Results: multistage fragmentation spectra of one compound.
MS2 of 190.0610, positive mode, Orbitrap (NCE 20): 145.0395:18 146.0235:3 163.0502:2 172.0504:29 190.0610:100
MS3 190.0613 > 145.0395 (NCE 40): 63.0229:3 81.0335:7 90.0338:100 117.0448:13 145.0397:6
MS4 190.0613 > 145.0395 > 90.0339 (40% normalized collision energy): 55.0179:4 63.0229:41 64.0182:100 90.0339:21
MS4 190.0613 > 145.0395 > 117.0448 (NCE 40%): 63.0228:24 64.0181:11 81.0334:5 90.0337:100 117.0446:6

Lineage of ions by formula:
C9H8N3O2+ -(CH3NO)-> C8H5N2O+ -(C2HNO)-> C6H4N+
C9H8N3O2+ -(CH3NO)-> C8H5N2O+ -(CO)-> C7H5N2+
PRECURSOR_TYPE: [M+H]+
Composition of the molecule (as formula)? C9H7N3O2
Top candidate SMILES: O=C(O)c1ccccc1-n1cncn1
What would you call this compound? 2-(1H-1,2,4-triazol-1-yl)benzoic acid
